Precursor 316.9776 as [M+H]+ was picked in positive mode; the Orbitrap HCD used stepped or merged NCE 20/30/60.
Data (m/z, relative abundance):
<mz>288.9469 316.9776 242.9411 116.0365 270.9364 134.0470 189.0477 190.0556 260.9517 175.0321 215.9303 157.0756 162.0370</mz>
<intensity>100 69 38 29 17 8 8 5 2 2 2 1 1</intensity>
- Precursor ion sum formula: C10H10IN2O2+
- Ion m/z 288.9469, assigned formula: C8H6IN2O2+
- Which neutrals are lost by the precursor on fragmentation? C2H4 (ethylene) to 288.9469, C3H6O2 (C3H6O2 (methyl acetate or propionic acid)) to 242.9411
- Anyone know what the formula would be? C10H9IN2O2
- Sum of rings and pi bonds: 7
- What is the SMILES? CCOC(=O)c1cccn2c(I)cnc12
